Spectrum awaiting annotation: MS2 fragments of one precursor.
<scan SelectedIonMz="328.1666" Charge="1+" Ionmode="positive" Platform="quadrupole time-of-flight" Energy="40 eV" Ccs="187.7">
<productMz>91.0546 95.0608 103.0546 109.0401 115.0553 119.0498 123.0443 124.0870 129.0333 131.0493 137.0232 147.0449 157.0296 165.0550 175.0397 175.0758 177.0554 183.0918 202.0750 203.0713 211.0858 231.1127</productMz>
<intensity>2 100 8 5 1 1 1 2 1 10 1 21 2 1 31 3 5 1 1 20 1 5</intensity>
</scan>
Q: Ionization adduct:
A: [M+H]+
Q: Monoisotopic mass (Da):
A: 327.1583
Q: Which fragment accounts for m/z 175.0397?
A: C10H7O3+
Q: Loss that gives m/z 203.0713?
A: C6H11N3
Q: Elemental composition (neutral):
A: C18H21N3O3
Q: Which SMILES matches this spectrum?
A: CCOc1cccc2c1OCC(C(=O)N(C)Cc1cnn(C)c1)=C2
